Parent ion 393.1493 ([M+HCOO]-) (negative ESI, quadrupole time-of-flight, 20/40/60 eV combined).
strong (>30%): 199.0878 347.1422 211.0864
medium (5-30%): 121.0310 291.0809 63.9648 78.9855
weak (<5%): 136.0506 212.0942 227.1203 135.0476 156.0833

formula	C18H24N2O3S
groups	urea, benzene ring
smiles	CC(C)(C)S(=O)(=O)CCNC(=O)NCc1ccc2ccccc2c1
name	3-[2-(2-methylpropane-2-sulfonyl)ethyl]-1-[(naphthalen-2-yl)methyl]urea
